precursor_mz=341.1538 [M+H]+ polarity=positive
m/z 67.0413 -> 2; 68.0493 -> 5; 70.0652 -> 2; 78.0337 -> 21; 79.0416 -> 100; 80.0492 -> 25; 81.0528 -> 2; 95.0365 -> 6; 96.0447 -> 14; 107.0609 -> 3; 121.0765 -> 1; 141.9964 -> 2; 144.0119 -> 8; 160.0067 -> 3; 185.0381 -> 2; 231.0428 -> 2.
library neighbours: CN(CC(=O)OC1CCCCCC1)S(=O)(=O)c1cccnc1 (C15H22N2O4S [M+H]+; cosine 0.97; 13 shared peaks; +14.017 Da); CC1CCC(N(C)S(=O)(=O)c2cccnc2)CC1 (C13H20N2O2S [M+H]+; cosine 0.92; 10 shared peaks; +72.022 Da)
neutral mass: 340.1457
candidate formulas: C9H24N8O2S2 (+0.5 ppm), C24H20O2 (+0.6 ppm), C16H21F5O2 (+1.0 ppm), C16H24N2O4S (+2.5 ppm), C16H27ClF2OS (+7.7 ppm); 59 CHNOPSFCl formulas within 10 ppm
formula: C16H24N2O4S
smiles: CN(CC(=O)OC1CCCCCCC1)S(=O)(=O)c1cccnc1
name: cyclooctyl 2-(N-methylpyridine-3-sulfonamido)acetate
instrument: Bruker timsTOF Pro 2
collision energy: 60 eV
ccs: 187.4
